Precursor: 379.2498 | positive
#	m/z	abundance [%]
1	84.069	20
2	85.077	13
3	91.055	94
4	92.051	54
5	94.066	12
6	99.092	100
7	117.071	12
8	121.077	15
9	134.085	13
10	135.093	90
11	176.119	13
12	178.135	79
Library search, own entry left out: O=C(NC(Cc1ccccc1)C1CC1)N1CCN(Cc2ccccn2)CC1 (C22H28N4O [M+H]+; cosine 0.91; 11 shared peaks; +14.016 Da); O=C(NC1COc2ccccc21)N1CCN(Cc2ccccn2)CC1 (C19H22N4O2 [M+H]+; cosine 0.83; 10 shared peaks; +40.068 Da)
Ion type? [M+H]+
Elemental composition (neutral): C23H30N4O
Annotate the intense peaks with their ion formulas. 178.135 C10H16N3+, 135.093 C8H11N2+, 99.092 C5H11N2+, 92.051 C6H6N+, 91.055 C7H7+
Molecular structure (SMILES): O=C(NC(CC1CCC1)c1ccccc1)N1CCN(Cc2ccccn2)CC1
Which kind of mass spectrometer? Bruker timsTOF Pro 2
Energy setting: 60 eV
Collision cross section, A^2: 188.5
